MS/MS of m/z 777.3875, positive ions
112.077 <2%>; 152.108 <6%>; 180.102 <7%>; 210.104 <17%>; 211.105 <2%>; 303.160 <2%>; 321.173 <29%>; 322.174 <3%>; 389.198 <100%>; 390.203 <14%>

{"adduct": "[2M+H]+", "formula": "C23H24N4O2", "fragments": "389.198 C23H25N4O2+, 321.173 C19H21N4O+, 210.104 C13H12N3+, 180.102 C10H14NO2+, 152.108 C9H14NO+", "smiles": "O=C(Nc1cccc(-c2nc3ccccc3[nH]2)c1)C1CCCN(C(=O)C2CC2)C1", "instrument": "Bruker timsTOF Pro 2", "collision_energy": "60 eV", "ccs": "267.8"}
